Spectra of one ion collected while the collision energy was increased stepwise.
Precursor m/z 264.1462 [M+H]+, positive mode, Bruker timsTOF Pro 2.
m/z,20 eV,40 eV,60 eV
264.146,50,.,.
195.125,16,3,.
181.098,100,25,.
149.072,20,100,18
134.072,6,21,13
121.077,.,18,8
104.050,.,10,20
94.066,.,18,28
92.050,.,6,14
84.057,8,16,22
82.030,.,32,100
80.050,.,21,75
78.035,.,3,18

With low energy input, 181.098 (C9H13N2O2+) is the prominent product ion; with high energy input, 82.030 (C4H4NO+) is.
Q: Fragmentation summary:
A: 195.125 C9H15N4O+, 181.098 C9H13N2O2+, 149.072 C8H9N2O+, 134.072 C7H8N3+, 121.077 C7H9N2+, 94.066 C6H8N+, 92.050 C6H6N+, 84.057 C3H6N3+
Q: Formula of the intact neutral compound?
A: C12H17N5O2
Q: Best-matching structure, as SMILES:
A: O(C)C1CC(c2nc(C)n[nH]2)N(Cc2ccno2)C1
